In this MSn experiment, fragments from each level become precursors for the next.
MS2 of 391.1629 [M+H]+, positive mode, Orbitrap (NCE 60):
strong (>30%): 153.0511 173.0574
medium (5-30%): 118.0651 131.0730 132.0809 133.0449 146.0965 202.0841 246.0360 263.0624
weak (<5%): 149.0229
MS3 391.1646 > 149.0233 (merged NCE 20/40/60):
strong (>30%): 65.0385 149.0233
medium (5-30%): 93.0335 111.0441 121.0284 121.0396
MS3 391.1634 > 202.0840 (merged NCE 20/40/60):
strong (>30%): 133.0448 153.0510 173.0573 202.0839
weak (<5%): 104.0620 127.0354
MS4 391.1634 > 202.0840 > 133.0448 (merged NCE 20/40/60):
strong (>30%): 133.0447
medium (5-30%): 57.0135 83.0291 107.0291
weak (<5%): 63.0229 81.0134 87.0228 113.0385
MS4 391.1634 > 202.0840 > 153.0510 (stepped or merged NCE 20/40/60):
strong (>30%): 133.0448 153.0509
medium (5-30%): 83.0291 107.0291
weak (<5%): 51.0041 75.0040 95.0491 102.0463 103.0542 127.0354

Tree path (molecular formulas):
C21H22F3N2O2+ -(C11H11NO2)-> C10H11F3N+ -(CH5F2N)-> C9H6F+
C21H22F3N2O2+ -(C11H11NO2)-> C10H11F3N+ -(CH4FN)-> C9H7F2+
Formula: C21H21F3N2O2
Smiles: O=C1Nc2ccccc2C2(CCN(CCc3ccc(C(F)(F)F)cc3)CC2)O1
